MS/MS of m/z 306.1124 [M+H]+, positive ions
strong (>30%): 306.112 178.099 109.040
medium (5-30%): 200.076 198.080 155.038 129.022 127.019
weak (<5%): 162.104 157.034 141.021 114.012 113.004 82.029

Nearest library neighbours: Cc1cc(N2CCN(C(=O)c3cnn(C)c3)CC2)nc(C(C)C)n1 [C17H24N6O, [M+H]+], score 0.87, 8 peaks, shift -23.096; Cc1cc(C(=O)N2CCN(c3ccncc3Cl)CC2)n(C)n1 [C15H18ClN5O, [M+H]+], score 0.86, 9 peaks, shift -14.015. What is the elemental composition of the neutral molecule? C14H16ClN5O. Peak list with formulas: 198.080 C9H13ClN3+; 155.038 C7H8ClN2+; 129.022 C5H6ClN2+; 109.040 C5H5N2O+; 82.029 C4H4NO+. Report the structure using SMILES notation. Cc1[nH]ncc1C(=O)N1CCN(c2ccncc2Cl)CC1. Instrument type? Bruker timsTOF Pro 2. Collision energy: stepped 20/40/60 eV. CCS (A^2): 173.8.
